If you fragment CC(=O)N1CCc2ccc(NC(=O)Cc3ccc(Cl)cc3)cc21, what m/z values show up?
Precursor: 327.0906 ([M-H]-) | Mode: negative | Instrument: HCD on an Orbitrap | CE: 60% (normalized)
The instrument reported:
**strong (above 30% of base peak)** 125.016
**medium (5-30%)** 133.076, 150.994
